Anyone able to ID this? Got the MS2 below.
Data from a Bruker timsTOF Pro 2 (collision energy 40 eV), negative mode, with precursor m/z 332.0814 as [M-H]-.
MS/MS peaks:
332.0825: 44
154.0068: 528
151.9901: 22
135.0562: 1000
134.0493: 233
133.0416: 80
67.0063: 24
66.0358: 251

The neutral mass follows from [M-H]- as 332.0814 + 1.0073 = 333.0887 Da.
Only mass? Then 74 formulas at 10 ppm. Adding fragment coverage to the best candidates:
C11H13F2N5O5 +0.6 ppm, 100%
C16H16ClN3O3 +2.0 ppm, 100%
C15H16N3O4P +2.5 ppm, 100%
C14H15N5O3S -2.7 ppm, 100%
Spectrum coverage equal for C16H16ClN3O3 and C11H13F2N5O5. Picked C16H16ClN3O3, +2.0 ppm, RDBE 10.
Here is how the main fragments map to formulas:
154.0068 C7H5ClNO-, loss of C9H10N2O2
135.0562 C7H7N2O-, loss of C9H8ClNO2
133.0416 C7H5N2O-, loss of C9H10ClNO2
Fragment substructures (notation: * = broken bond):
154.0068 *NCc1ccc(O*)c(Cl)c1
135.0562 *c1cc(=O)[nH]c(C2CC2)n1
133.0416 *c1cc(=O)[nH]c(C2CC2)n1
The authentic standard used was N-[(3-chloro-4-methoxyphenyl)methyl]-2-cyclopropyl-6-oxo-1,6-dihydropyrimidine-4-carboxamide, C16H16ClN3O3, SMILES COc1ccc(CNC(=O)c2cc(=O)[nH]c(C3CC3)n2)cc1Cl.
